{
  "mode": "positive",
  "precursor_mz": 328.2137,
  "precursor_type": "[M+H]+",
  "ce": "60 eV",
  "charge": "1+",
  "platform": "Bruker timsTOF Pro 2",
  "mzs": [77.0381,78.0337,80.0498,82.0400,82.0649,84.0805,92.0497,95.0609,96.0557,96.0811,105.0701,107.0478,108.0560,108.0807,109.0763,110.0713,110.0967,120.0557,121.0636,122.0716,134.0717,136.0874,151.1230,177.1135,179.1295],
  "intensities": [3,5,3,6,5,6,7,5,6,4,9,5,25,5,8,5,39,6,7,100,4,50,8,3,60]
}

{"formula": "C18H25N5O", "rdbe": "9", "groups": "amide, tertiary amine, benzene ring, piperidine", "smiles": "Cc1ccc(CNC(=O)C(C)N2CCC(c3nnc[nH]3)CC2)cc1"}
